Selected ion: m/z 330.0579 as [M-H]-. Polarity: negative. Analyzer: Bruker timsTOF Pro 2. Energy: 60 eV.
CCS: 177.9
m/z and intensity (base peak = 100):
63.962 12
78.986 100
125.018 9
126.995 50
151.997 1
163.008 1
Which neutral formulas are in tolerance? C14H18ClNO4S (+2.0 ppm), C15H11ClFN5O (+4.7 ppm), C12H17ClF3NO2S (+9.4 ppm); 79 CHNOPSFCl formulas within 10 ppm. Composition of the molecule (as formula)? C14H18ClNO4S. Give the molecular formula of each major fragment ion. 78.986 CH3O2S-, 63.962 O2S-. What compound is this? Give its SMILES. CC(NC(=O)CS(=O)(=O)c1ccc(Cl)cc1)C1CCCO1. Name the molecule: 2-(4-chlorobenzenesulfonyl)-N-[1-(oxolan-2-yl)ethyl]acetamide.
